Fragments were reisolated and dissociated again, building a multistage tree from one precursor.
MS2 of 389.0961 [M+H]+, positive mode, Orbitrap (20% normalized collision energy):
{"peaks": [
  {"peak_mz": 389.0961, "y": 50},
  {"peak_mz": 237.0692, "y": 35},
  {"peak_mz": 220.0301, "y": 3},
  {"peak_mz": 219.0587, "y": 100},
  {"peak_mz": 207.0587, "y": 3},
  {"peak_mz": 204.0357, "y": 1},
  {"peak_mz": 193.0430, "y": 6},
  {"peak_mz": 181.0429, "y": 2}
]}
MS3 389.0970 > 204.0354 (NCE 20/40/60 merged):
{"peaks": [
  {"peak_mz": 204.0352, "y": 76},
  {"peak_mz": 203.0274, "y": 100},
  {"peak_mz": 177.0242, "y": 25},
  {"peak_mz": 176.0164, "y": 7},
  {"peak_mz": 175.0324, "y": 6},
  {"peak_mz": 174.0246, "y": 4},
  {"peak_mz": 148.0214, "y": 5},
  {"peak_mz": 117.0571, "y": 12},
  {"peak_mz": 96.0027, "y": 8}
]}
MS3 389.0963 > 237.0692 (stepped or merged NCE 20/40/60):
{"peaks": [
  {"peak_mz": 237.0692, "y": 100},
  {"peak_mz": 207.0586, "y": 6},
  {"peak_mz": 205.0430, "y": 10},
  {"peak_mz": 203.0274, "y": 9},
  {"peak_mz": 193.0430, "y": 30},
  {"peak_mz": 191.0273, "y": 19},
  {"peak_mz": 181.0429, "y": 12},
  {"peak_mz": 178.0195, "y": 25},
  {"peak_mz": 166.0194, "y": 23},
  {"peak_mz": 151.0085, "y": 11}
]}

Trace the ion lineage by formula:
C19H18FN2O4S+ -(C9H10FO3)-> C10H8N2OS+
C19H18FN2O4S+ -(C8H5FO2)-> C11H13N2O2S+
FORMULA: C19H17FN2O4S
SMILES: C(Oc1ccc(F)cc1)C(=O)OC1CN(c2nc3c(OC)cccc3s2)C1
